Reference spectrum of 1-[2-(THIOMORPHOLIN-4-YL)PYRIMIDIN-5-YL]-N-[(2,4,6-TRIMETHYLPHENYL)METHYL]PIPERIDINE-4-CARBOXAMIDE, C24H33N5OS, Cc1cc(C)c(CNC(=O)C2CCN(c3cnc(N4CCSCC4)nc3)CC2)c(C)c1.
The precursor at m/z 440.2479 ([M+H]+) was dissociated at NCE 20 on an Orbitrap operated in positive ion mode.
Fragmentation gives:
133.101/64 C10H13+,
291.128/40 C14H19N4OS+,
306.139/8 C14H20N5OS+,
307.146/6 C14H21N5OS+,
440.247/100 C24H34N5OS+
